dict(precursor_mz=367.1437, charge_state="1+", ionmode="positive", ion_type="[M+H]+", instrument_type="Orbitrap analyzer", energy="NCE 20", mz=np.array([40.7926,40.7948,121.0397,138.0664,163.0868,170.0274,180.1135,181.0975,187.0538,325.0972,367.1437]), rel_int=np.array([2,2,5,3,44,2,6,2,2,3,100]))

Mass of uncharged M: 366.1362. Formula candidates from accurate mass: C16H28ClO5P (+0.4 ppm), C16H22N4O4S (+0.7 ppm), C11H20ClF5N6 (+1.7 ppm), C15H26O8S (+4.3 ppm), C9H25ClFN6O4P (+4.6 ppm); 48 CHNOPSFCl formulas within 5 ppm. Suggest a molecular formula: C16H22N4O4S. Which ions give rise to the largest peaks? 180.1135 C9H14N3O+; 163.0868 C9H11N2O+; 121.0397 C6H5N2O+. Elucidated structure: CC(C)Nc1ccc(C(=O)N2CC3(C2)C(C(N)=O)CCS3(=O)=O)cn1.
